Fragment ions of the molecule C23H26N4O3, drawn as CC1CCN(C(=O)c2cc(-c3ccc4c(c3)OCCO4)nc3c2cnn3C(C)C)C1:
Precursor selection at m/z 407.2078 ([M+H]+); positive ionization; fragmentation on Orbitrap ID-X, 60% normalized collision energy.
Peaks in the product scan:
big peaks [> 30 %]: 198.066 252.076 254.092 309.134 365.160
mid-size peaks [5–30 %]: 69.069 84.080 210.055 224.045 226.061 226.086 282.087
